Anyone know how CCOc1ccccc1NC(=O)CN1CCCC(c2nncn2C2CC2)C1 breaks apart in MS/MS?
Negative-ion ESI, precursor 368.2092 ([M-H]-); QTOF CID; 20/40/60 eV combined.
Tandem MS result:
107.0373 4
108.0465 51 C6H6NO-
122.0741 4 C6H8N3-
134.0225 26
135.0812 5
165.0697 5
322.1669 8 C18H20N5O-
340.1836 13
368.2065 100 C20H26N5O2-
Collision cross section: 186.4
